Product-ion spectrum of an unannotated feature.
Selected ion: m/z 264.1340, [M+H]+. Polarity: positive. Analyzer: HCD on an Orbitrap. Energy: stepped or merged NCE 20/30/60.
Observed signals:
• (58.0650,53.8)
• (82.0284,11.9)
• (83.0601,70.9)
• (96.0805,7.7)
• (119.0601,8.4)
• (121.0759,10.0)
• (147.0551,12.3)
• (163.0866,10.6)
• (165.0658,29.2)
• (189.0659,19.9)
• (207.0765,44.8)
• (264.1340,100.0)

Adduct [M+H]+ -> M = 264.1340 - 1.0073 = 263.1267 Da
We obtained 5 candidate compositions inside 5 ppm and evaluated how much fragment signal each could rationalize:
C11H19F2N3S -0.2 ppm, 67%
C13H17N3O3 -1.0 ppm, 100%
C8H18ClN7O +2.2 ppm, 73%
C7H18N7O2P +2.9 ppm, 81%
C8H17F4N3O2 +3.9 ppm, 19%
We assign C13H17N3O3, which fits the MS/MS peaks best (-1.0 ppm; RDBE = 7).
What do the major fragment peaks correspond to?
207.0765 C10H11N2O3+, loss of C3H7N
189.0659 C10H9N2O2+, loss of C3H9NO
165.0658 C8H9N2O2+, loss of C5H9NO
147.0551 C8H7N2O+, loss of C5H11NO2
83.0601 C4H7N2+, loss of C9H11NO3
82.0284 C4H4NO+, loss of C9H14N2O2
58.0650 C3H8N+, loss of C10H10N2O3
So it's Cn1nccc1C1C(C(=O)O)CCC(=O)N1C1CC1, which fits C13H17N3O3.
